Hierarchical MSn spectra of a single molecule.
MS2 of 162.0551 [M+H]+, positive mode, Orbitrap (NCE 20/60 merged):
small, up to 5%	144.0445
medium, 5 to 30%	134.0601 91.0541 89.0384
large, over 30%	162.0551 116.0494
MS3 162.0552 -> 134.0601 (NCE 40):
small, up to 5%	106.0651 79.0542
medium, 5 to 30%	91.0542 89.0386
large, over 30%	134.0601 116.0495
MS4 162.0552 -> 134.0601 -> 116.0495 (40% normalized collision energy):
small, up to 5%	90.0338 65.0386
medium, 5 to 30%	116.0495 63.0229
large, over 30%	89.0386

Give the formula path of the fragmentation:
C9H8NO2+ -(CO)-> C8H8NO+ -(H2O)-> C8H6N+
1. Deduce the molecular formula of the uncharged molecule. C9H7NO2
2. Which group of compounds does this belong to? Isoquinolines and derivatives
3. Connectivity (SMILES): O=c1[nH]ccc2c(O)cccc12
4. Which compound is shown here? 1,5-isoquinolinediol
